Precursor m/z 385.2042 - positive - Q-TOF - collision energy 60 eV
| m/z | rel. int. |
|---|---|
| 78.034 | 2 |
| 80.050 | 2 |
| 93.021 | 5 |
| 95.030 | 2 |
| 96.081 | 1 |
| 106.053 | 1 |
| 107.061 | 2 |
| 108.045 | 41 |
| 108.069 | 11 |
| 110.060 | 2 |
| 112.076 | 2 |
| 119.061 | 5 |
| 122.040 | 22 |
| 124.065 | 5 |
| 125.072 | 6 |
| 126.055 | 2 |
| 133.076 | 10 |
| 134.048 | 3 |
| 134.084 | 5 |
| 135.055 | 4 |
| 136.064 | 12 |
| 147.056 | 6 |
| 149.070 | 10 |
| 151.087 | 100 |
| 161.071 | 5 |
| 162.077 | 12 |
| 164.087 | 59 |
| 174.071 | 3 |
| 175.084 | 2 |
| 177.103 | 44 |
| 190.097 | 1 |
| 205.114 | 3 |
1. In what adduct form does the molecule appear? [M+H]+
2. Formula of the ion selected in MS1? C21H26FN4O2+
3. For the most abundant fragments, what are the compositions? 177.103 C10H13N2O+; 164.087 C10H11FN+; 151.087 C8H11N2O+
4. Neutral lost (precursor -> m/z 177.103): C11H13FN2O
5. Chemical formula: C21H25FN4O2
6. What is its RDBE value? 11
7. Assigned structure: COc1ccnc(N2CCN(C3CCCN(c4ccccc4F)C3=O)CC2)c1
